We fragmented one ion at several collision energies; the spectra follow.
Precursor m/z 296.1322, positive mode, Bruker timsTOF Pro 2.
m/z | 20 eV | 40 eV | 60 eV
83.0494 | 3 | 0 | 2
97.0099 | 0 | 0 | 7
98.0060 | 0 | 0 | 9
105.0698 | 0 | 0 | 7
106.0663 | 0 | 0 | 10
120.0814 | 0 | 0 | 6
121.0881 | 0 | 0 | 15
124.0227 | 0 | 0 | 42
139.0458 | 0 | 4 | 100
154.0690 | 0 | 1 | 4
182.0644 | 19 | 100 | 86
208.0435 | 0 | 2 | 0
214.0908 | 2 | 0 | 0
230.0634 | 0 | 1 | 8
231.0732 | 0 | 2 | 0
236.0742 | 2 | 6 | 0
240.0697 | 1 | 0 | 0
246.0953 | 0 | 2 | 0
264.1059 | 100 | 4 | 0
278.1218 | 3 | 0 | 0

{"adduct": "[M+H]+", "fragments": "264.1059 C14H18NO2S+, 182.0644 C9H12NOS+", "formula": "C15H21NO3S", "smiles": "c1(C(=O)OC)cc(C(C)(C)C)sc1NC(=O)C1CCC1"}
